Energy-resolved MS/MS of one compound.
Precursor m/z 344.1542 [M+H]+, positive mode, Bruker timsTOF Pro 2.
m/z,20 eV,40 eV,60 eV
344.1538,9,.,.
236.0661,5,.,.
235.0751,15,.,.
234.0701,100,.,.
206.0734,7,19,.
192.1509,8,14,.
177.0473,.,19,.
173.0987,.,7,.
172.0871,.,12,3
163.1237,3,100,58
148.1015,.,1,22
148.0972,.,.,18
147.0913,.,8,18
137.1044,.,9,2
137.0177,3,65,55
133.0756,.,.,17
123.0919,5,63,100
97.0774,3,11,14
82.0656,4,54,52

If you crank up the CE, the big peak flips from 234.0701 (C11H12N3OS+) to 123.0919 (C7H11N2+).
FRAGMENTS: 234.0701 C11H12N3OS+; 206.0734 C10H12N3S+; 192.1509 C11H18N3+; 163.1237 C10H15N2+; 148.0972 C9H12N2+; 147.0913 C9H11N2+; 137.0177 C6H5N2S+; 133.0756 C8H9N2+
FORMULA: C17H21N5OS
SMILES: Cc1nn(C)c(C)c1C1CCCN1Cc1nc(-c2ccsc2)no1
